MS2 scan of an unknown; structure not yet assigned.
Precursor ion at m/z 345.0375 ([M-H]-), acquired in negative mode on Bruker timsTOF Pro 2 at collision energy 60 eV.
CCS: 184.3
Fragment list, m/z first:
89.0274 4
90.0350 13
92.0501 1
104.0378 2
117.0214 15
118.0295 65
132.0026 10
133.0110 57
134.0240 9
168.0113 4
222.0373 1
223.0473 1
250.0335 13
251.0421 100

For [M-H]- the neutral molecule weighs 345.0375 + 1.0073 = 346.0448.
formula_candidates=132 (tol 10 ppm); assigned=C16H14N2O3S2; error=+0.6 ppm; rdbe=11
Observed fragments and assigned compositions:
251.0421 C15H9NOS-, loss of CH4NO2S
250.0335 C15H8NOS-, loss of CH5NO2S
133.0110 C8H5S-, loss of C8H8N2O3S
132.0026 C8H4S-, loss of C8H9N2O3S
118.0295 C7H4NO-, loss of C9H9NO2S2
117.0214 C7H3NO-, loss of C9H10NO2S2
90.0350 C6H4N-, loss of C10H9NO3S2
Suggested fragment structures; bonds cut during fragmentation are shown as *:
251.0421 *c1ccc(NC(=O)c2ccc3sccc3c2)cc1
250.0335 *c1ccc(NC(=O)c2ccc3sccc3c2)cc1
133.0110 *c1ccc2sccc2c1
132.0026 *c1ccc2sccc2c1
Conclusion: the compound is CNS(=O)(=O)c1ccc(NC(=O)c2ccc3sccc3c2)cc1, formula C16H14N2O3S2.
